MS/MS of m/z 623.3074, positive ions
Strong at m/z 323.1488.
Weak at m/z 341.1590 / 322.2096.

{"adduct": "[2M+Na]+", "formula": "C16H20N4O2", "precursor_ion": "C32H40N8NaO4+", "fragments": "323.1488 C16H20N4NaO2+", "instrument": "Bruker timsTOF Pro 2", "collision_energy": "stepped 20/40/60 eV", "ccs": "251.7"}
